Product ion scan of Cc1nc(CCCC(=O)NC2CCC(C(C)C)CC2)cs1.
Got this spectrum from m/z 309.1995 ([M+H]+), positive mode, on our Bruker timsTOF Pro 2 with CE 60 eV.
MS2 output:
70.995 = 78 | 82.065 = 33 C5H8N+ | 97.011 = 45 C5H5S+ | 99.027 = 133 | 112.022 = 680 C5H6NS+ | 140.054 = 1000 C7H10NS+ | 168.048 = 45 C8H10NOS+
